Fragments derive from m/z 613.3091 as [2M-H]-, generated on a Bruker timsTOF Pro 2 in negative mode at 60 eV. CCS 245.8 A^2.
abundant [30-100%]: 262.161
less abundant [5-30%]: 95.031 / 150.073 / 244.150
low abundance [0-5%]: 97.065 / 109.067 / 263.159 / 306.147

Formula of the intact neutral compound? C17H22FNO3. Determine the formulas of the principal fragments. 244.150 C16H19FN-, 95.031 C6H4F-. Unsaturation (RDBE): 7. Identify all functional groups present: carboxylic acid; alcohol; tertiary amine; benzene ring; piperidine; aryl fluoride. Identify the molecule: rac-2-[(4aR,8aR)-4a-hydroxy-decahydroisoquinolin-2-yl]-2-(4-fluorophenyl)acetic acid. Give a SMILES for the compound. O=C(O)C(c1ccc(F)cc1)N1CCC2(O)CCCCC2C1.
